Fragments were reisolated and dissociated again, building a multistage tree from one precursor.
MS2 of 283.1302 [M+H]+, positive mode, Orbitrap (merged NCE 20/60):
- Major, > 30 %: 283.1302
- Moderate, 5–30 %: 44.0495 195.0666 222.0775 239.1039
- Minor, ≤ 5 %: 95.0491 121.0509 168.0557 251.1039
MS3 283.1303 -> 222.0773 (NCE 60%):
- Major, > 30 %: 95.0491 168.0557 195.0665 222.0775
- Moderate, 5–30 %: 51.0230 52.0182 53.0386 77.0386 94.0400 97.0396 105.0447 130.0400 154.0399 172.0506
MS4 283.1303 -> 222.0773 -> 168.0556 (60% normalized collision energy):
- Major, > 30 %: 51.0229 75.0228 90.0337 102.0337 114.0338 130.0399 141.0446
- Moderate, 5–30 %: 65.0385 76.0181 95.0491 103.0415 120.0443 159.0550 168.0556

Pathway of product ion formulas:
C14H15N6O+ -(C2H7NO)-> C12H8N5+ -(C2H2N2)-> C10H6N3+
formula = C14H14N6O
smiles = OCCNc1nc(Nc2ccccc2)nc2nccnc12
